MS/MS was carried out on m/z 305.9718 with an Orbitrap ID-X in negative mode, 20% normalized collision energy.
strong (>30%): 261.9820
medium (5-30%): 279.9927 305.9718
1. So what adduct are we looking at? [M-H]-
2. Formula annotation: C14H7Cl2NO3
3. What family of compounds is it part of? Oxazoles
4. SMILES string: O=C(O)c1ccc2nc(-c3cc(Cl)cc(Cl)c3)oc2c1
5. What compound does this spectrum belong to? Tafamidis
